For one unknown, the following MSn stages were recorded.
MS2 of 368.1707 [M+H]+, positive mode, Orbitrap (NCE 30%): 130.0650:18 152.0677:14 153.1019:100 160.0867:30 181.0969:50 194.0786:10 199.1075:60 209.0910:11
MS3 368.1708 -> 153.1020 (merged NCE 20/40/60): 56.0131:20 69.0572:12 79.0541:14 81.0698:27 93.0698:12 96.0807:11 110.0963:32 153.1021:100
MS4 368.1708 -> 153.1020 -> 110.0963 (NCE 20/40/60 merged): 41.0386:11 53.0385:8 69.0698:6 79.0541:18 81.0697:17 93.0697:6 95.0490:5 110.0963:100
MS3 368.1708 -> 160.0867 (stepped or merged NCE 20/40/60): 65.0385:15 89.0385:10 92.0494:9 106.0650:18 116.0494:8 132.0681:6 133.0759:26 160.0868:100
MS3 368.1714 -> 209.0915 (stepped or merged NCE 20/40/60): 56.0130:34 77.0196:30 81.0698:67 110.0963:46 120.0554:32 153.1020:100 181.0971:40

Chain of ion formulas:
C19H22N5O3+ -(C11H9N3O2)-> C8H13N2O+ -(CHNO)-> C7H12N+
C19H22N5O3+ -(C10H12N2O3)-> C9H10N3+
C19H22N5O3+ -(C9H9N3)-> C10H13N2O3+
formula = C19H21N5O3
smiles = O=C(CN1C(=O)NC2(CCCCC2)C1=O)Nc1cccc(-c2cn[nH]c2)c1
